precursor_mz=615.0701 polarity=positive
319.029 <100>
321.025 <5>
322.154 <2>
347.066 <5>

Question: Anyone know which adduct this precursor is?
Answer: [2M+Na]+
Question: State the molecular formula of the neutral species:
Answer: C11H12N4O2S2
Question: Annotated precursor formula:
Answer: C22H24N8NaO4S4+
Question: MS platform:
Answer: Bruker timsTOF Pro 2
Question: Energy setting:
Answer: 20 eV
Question: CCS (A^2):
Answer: 234.5
